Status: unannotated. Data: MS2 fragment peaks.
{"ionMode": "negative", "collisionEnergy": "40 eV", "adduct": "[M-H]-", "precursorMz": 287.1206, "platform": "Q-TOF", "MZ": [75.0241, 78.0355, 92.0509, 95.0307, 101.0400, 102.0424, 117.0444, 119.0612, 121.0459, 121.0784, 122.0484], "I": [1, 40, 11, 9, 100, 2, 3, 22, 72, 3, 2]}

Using [M-H]-, the arithmetic 287.1206 + 1.0073 gives 288.1279 Da for M.
Accurate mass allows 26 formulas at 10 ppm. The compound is C16H17FN2O2 (+1.6 ppm, 9 rings plus double bonds).
Formulas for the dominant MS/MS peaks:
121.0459 C8H6F-, loss of C8H10N2O2
119.0612 C7H7N2-, loss of C9H9FO2
101.0400 C8H5-, loss of C8H11FN2O2
95.0307 C6H4F-, loss of C10H12N2O2
92.0509 C6H6N-, loss of C10H10FNO2
Fragment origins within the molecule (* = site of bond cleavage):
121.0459 *CCc1ccc(F)cc1
119.0612 *c1cccnc1CN(*)C
101.0400 *CCc1ccc(*)cc1
95.0307 *c1ccc(F)cc1
Compound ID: 2-({[2-(4-fluorophenyl)ethyl](methyl)amino}methyl)pyridine-3-carboxylic acid; molecular formula C16H17FN2O2; SMILES CN(CCc1ccc(F)cc1)Cc1ncccc1C(=O)O
